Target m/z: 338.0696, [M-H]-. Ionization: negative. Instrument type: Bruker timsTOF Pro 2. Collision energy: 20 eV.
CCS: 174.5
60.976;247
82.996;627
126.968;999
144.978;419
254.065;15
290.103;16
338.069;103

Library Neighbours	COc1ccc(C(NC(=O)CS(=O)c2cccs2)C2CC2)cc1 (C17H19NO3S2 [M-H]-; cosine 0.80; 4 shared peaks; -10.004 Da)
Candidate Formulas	C16H18FNO2S2 (+1.7 ppm), C10H11FN9O2P (+3.4 ppm), C9H21ClF2N3O2PS (+5.9 ppm), C10H17N3O8S (+9.6 ppm); 86 CHNOPSFCl formulas within 10 ppm
Formula	C16H18FNO2S2
Precursor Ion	C16H17FNO2S2-
Fragments	144.978 C5H5OS2-; 126.968 C5H3S2-; 82.996 C4H3S-; 60.976 CHOS-
Smiles	C(C(=O)NC(c1ccc(F)cc1)C(C)C)S(=O)c1cccs1
